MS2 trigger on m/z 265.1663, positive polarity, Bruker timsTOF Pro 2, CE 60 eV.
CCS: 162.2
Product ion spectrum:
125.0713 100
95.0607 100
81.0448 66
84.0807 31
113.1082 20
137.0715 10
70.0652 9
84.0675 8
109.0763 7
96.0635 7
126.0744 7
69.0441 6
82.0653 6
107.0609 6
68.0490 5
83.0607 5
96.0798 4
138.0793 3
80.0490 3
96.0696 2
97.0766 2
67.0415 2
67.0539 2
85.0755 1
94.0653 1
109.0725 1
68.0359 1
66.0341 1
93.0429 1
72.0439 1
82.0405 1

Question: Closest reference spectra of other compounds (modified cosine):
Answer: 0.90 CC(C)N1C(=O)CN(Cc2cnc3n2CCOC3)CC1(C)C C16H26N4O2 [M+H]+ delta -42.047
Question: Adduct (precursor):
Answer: [M+H]+
Question: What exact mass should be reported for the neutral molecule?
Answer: 264.1586
Question: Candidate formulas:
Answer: C13H20N4O2 (+1.5 ppm), C10H21FN4O3 (-2.8 ppm), C8H21ClN8 (+4.7 ppm), C12H25ClN2O2 (-5.4 ppm), C12H24O6 (+6.6 ppm); 7 CHNOPSFCl formulas within 10 ppm
Question: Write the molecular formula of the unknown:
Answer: C13H20N4O2
Question: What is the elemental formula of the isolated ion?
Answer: C13H21N4O2+
Question: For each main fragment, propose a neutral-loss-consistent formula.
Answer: 137.0715 C7H9N2O+; 125.0713 C6H9N2O+; 113.1082 C6H13N2+; 95.0607 C5H7N2+; 84.0807 C5H10N+; 84.0675 C4H8N2+; 81.0448 C4H5N2+; 70.0652 C4H8N+
Question: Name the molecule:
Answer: 3-ethyl-4-({5H,6H,8H-imidazo[2,1-c][1,4]oxazin-3-yl}methyl)piperazin-2-one
Question: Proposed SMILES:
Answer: CCC1C(=O)NCCN1Cc1cnc2n1CCOC2
